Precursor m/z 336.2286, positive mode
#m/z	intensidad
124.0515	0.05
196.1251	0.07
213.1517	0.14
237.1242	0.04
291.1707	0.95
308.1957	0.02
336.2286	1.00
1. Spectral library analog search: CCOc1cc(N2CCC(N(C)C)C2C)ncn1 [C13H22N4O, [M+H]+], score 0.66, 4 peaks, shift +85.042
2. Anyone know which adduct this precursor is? [M+H]+
3. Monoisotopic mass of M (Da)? 335.2209
4. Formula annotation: C18H29N3O3
5. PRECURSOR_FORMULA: C18H30N3O3+
6. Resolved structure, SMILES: CC(=O)Nc1ccc(OCC(O)CN2CCC(C)(N(C)C)C2)cc1
7. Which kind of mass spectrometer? Bruker timsTOF Pro 2
8. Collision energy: 20 eV
9. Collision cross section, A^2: 171.6
